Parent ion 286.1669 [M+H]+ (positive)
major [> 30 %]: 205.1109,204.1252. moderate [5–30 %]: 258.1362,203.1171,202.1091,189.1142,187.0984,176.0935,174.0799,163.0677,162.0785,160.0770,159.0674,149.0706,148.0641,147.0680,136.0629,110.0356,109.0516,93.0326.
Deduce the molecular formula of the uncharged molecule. C15H19N5O. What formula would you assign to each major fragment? 258.1362 C13H16N5O+; 204.1252 C10H14N5+; 189.1142 C10H13N4+; 174.0799 C8H8N5+; 162.0785 C7H8N5+. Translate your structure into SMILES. Nc1nc(C2CCCC2)ncc1-c1noc(C2CCC2)n1. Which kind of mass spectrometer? Bruker timsTOF Pro 2. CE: 60 eV. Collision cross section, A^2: 173.5.
